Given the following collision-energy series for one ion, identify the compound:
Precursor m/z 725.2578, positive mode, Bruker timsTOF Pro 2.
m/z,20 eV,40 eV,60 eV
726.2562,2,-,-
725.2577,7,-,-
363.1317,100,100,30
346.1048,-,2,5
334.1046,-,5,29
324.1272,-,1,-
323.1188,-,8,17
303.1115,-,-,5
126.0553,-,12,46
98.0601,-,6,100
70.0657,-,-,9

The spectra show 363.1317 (C19H18F3N2O2+) as the strongest signal at low energy, with 98.0601 (C5H8NO+) taking its place at high energy.
1. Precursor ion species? [2M+H]+
2. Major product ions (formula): 363.1317 C19H18F3N2O2+, 334.1046 C18H15F3NO2+, 126.0553 C6H8NO2+, 98.0601 C5H8NO+
3. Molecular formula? C19H17F3N2O2
4. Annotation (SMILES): O=C1CCC(C(=O)Nc2ccc(-c3ccccc3)c(C(F)(F)F)c2)CN1
